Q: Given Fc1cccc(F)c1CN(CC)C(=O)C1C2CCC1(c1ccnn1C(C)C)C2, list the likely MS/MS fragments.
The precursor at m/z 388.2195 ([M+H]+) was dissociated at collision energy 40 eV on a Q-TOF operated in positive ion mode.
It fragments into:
81.0451	3
106.0654	3
119.0613	2
127.0358	18
133.0764	100
147.0923	21
172.0939	24
173.1016	2
175.0870	34
CCS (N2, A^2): 190.1
